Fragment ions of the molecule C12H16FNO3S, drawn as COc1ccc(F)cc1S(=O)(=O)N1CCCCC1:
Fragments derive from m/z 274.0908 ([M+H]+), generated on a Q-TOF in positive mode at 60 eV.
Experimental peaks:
high (above 30% of base peak)	95.0297 [C6H4F+]	84.0814 [C5H10N+]
mid (5-30%)	110.0169 [C6H3FO+]	82.0219 [C5H3F+]	77.0391 [C6H5+]	75.0232 [C6H3+]	74.0158
low (below 5%)	97.0458 [C6H6F+]	81.0136 [C5H2F+]	70.0655 [C4H8N+]
CCS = 151.6
